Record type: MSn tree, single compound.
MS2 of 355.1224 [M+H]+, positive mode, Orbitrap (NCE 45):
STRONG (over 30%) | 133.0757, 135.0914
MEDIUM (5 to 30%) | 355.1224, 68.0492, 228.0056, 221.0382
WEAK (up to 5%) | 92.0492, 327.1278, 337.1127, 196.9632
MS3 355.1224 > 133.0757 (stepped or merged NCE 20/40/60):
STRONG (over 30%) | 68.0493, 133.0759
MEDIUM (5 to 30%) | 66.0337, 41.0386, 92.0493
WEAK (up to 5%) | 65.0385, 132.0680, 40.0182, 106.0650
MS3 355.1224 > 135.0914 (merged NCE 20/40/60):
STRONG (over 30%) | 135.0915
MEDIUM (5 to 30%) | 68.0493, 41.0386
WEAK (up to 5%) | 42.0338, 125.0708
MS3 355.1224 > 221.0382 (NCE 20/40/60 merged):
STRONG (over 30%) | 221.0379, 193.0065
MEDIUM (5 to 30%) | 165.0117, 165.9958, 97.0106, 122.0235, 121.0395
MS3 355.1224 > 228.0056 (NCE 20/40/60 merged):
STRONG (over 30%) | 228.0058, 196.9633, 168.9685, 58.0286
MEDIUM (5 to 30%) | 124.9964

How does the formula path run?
C18H19N4O2S+ -(C10H10N2O2S)-> C8H9N2+
C18H19N4O2S+ -(C10H8N2O2S)-> C8H11N2+
C18H19N4O2S+ -(C8H10N2)-> C10H9N2O2S+
1. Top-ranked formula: C18H18N4O2S
2. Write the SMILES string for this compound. CCOc1ccc2nc(NC(=O)c3cc(C)nc(C4CC4)n3)sc2c1
